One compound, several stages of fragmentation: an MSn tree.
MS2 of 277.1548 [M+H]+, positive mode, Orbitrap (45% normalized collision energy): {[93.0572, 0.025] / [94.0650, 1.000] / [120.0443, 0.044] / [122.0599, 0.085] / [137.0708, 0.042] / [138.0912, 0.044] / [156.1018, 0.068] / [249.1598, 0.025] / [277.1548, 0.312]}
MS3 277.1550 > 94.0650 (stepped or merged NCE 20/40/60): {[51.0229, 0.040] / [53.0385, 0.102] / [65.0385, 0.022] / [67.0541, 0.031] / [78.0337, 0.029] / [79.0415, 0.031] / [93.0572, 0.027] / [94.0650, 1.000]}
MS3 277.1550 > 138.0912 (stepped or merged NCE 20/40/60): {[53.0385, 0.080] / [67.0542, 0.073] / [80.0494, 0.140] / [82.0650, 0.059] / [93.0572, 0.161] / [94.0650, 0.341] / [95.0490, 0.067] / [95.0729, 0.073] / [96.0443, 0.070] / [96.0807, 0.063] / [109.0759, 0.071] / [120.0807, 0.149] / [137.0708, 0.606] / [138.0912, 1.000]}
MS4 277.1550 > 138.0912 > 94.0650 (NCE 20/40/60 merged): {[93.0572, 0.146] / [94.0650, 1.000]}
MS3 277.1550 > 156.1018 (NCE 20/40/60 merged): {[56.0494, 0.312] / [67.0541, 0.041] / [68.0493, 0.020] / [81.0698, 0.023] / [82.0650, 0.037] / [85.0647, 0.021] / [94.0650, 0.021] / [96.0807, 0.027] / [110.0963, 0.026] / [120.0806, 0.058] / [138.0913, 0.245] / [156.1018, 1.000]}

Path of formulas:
C15H21N2O3+ -(C9H13NO3)-> C6H8N+
C15H21N2O3+ -(C7H9NO2)-> C8H12NO+ -(C2H4O)-> C6H8N+
C15H21N2O3+ -(C7H7NO)-> C8H14NO2+
1. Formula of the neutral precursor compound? C15H20N2O3
2. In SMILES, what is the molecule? Cc1cc(C(=O)N2CCC(CCC(=O)O)CC2)ccn1
